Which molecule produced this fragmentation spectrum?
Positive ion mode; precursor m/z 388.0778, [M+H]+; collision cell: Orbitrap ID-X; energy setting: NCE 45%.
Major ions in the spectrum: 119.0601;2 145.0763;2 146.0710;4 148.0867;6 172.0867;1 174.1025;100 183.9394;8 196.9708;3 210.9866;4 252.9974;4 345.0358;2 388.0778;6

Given [M+H]+, one obtains M = 388.0778 - 1.0073 = 387.0705 Da.
The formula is C17H18BrN5O (+2.7 ppm, RDBE 11).
Main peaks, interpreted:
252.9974 C10H10BrN2O+, loss of C7H9N3
183.9394 C6H3BrNO+, loss of C11H16N4
174.1025 C10H12N3+, loss of C7H7BrN2O
148.0867 C8H10N3+, loss of C9H9BrN2O
146.0710 C8H8N3+, loss of C9H11BrN2O
Bond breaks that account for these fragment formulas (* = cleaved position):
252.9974 *CC(C*)N(C)C(=O)c1cncc(Br)c1
183.9394 *C(=O)c1cncc(Br)c1
174.1025 *C1CN(c2cc3c(nn2)CCC3)C1
Pretty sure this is CN(C(=O)c1cncc(Br)c1)C1CN(c2cc3c(nn2)CCC3)C1 - formula checks out as C17H18BrN5O.
